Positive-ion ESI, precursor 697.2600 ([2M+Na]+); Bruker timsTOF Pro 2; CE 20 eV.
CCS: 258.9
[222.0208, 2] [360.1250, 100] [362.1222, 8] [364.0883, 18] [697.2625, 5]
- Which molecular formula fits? C17H23NO4S
- Interpreted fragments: 360.1250 C17H23NNaO4S+
- Functional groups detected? methoxy, sulfonamide, benzene ring
- Connectivity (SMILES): COc1ccccc1S(=O)(=O)N1CC2(CCOCC2)C1C1CC1
